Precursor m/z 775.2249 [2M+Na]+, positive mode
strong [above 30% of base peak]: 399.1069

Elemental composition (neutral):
C20H16N4O4
Which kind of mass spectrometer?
Bruker timsTOF Pro 2
CE:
20/40/60 eV combined
Collision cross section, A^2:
283.1
